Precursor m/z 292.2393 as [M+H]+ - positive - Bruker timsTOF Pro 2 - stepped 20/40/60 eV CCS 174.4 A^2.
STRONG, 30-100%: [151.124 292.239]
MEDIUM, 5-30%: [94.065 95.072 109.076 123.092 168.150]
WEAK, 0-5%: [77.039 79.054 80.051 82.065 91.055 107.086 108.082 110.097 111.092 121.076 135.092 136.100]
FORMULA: C17H29N3O
SMILES: n1c(C)c(CC(C)NC(=O)CCC2CCCC2)c(C)n1C
NAME: 3-cyclopentyl-N-[1-(1,3,5-trimethyl-1H-pyrazol-4-yl)propan-2-yl]propanamide
